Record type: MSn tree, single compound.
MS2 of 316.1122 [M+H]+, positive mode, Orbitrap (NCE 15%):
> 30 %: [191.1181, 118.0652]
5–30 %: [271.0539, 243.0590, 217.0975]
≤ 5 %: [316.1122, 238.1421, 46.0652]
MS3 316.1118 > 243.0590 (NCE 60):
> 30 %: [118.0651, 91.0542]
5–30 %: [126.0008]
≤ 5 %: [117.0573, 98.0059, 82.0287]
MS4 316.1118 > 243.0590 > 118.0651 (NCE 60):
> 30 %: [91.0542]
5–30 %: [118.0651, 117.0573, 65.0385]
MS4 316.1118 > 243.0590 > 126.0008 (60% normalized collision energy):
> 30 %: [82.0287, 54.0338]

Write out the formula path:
C16H18N3O2S+ -(C3H7NO)-> C13H11N2OS+ -(C5H3NOS)-> C8H8N+
C16H18N3O2S+ -(C3H7NO)-> C13H11N2OS+ -(C8H7N)-> C5H4NOS+
- Proposed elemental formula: C16H17N3O2S
- Best-matching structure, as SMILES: CCNC(=O)C1Cc2ccccc2N1C(=O)Nc1cccs1
